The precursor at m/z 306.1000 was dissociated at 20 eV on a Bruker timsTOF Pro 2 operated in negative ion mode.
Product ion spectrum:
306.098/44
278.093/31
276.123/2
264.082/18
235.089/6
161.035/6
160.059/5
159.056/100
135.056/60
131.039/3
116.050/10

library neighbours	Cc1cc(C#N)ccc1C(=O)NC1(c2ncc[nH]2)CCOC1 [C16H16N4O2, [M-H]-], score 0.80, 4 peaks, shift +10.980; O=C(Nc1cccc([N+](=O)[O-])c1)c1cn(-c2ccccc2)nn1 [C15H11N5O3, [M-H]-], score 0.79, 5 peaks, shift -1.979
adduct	[M-H]-
neutral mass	307.1069
candidate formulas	C16H13N5O2 (+1.1 ppm), C8H14F5N5O2 (+1.7 ppm), C10H20F3NO4S (+2.5 ppm), C10H21ClF3N3S (-7.8 ppm); 40 CHNOPSFCl formulas within 10 ppm
formula	C16H13N5O2
fragments	161.035 C8H5N2O2-, 135.056 C7H7N2O-
smiles	n1nccn1-c1ccccc1C(=O)Nc1cccc(C(N)=O)c1
